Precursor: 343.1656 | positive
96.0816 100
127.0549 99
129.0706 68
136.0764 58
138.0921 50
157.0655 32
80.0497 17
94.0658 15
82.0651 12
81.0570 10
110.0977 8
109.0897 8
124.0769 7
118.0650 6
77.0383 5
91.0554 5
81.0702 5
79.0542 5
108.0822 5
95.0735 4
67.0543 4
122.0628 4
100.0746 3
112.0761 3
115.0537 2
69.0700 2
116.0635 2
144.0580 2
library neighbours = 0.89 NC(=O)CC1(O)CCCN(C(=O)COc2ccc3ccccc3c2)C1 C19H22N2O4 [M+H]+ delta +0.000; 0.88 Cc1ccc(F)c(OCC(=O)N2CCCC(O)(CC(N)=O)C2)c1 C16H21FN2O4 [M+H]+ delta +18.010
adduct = [M+H]+
candidate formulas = C19H22N2O4 (+1.1 ppm), C11H26N4O6S (+3.0 ppm), C9H20F6N6O (-5.7 ppm), C14H28FO6P (-7.1 ppm); 57 CHNOPSFCl formulas within 10 ppm
formula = C19H22N2O4
groups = amide, alcohol, benzene ring, piperidine
smiles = c1ccc2ccccc2c1OCC(=O)N1CCCC(O)(CC(N)=O)C1
instrument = Bruker timsTOF Pro 2
collision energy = 60 eV
ccs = 175.3
